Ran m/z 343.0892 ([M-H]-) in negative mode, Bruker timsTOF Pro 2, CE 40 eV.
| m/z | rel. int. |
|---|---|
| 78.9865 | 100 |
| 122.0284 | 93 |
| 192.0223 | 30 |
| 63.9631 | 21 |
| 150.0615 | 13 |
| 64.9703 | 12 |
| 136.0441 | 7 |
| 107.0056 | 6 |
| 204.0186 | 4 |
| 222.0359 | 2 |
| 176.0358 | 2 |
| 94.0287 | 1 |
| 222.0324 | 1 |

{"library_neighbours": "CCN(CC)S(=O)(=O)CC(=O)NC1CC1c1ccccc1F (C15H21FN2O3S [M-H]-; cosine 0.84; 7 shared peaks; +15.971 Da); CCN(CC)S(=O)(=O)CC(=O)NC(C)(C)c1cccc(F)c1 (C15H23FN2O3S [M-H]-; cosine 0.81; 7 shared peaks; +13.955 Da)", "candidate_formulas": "C15H21ClN2O3S (+1.0 ppm), C13H12N8O4 (-4.9 ppm), C13H18ClFN6S (-6.2 ppm), C16H11F3N6 (-9.5 ppm); 93 CHNOPSFCl formulas within 10 ppm", "formula": "C15H21ClN2O3S", "fragments": "192.0223 C10H7ClNO-, 150.0615 C5H12NO2S-, 136.0441 C4H10NO2S-, 122.0284 C3H8NO2S-, 107.0056 C2H5NO2S-, 78.9865 CH3O2S-, 64.9703 HO2S-, 63.9631 O2S-", "smiles": "CCN(CC)S(=O)(=O)CC(=O)NC1CC1c1cccc(Cl)c1"}
